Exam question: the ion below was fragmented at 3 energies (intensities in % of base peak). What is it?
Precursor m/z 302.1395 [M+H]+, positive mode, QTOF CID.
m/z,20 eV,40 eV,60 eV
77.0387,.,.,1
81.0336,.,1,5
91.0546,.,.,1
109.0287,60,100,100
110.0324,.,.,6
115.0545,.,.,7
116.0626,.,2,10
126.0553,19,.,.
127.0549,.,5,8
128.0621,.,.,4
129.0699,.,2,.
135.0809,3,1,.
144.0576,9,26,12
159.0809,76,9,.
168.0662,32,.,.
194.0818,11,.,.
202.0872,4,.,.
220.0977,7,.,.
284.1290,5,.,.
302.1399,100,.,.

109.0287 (C6H5O2+) becomes the base peak at high energy, while 302.1399 (C17H20NO4+) holds that role at low energy.
Best-fit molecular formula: C17H19NO4. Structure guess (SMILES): C1C(O)CC(c2cccc(OC)c2)N1C(=O)c1occc1C.
